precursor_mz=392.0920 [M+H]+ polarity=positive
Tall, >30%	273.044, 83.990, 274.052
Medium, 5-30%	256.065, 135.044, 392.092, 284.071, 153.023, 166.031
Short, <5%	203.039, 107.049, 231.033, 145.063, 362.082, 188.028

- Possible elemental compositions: C11H23Cl2N5O4S (-0.1 ppm), C18H13N7O2S (-1.1 ppm), C17H23ClFNO2S2 (+1.1 ppm), C13H24F2NO4PS2 (-1.3 ppm), C12H24Cl2FN5S2 (+3.3 ppm); 78 CHNOPSFCl formulas within 5 ppm
- Chemical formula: C18H13N7O2S
- Fragment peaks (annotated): 284.071 C12H10N7S+, 273.044 C12H9N4O2S+, 166.031 C6H6N4S+, 153.023 C5H5N4S+, 135.044 C8H7O2+
- SMILES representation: c1ccc2c(c1)OCC(c1nn3c(Cn4nnc5ccccc54)nnc3s1)O2
- Instrument: Orbitrap ID-X
- Which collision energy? NCE 30%
